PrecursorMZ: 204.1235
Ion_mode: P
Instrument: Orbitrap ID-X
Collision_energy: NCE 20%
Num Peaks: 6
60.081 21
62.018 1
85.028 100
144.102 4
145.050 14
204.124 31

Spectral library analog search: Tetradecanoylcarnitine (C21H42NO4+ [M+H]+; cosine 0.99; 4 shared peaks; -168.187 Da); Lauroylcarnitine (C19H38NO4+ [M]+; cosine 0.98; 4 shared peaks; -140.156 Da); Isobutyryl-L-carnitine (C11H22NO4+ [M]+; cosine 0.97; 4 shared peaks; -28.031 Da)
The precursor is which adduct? [M]+
Neutral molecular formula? C9H18NO4+
What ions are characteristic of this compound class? 85.028 = acylcarnitine marker, 60.081 = protonated trimethylamine
Likely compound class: Lipids and lipid-like molecules > Fatty Acyls > Fatty acid esters
NP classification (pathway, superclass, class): Fatty acids / Fatty esters / Fatty acyl carnitines
SMILES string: CC(=O)OC(CC(=O)O)C[N+](C)(C)C
Which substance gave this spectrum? Acetyl-L-carnitine
